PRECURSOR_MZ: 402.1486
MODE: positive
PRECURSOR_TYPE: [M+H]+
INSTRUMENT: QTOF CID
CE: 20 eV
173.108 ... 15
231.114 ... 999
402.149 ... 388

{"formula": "C20H23N3O4S", "precursor_ion": "C20H24N3O4S+", "name": "N-[(3,5-dimethoxyphenyl)(1-methyl-1H-imidazol-2-yl)methyl]-1-phenylmethanesulfonamide", "smiles": "COc1cc(OC)cc(C(NS(=O)(=O)Cc2ccccc2)c2nccn2C)c1"}
